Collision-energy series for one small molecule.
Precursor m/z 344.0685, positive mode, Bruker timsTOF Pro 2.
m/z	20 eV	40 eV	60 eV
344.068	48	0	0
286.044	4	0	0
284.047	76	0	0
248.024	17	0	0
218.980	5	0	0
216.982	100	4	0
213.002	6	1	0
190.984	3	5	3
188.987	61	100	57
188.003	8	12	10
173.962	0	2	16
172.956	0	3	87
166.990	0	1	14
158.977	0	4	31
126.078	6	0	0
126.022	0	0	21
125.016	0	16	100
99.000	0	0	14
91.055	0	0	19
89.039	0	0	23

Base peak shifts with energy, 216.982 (C9H7Cl2O2+) first, then 125.016 (C7H6Cl+) at the top of the ramp.
ADDUCT: [M+H]+
FRAGMENTS: 284.047 C11H12Cl2N5+, 248.024 C10H12Cl2NO2+, 216.982 C9H7Cl2O2+, 188.987 C8H7Cl2O+, 188.003 C8H8Cl2N+, 172.956 C7H3Cl2O+, 166.990 C8H4ClO2+, 158.977 C7H5Cl2+
FORMULA: C13H15Cl2N5O2
SMILES: COC(=O)C(c1ccc(Cl)c(Cl)c1)N(C)Cc1nnn(C)n1
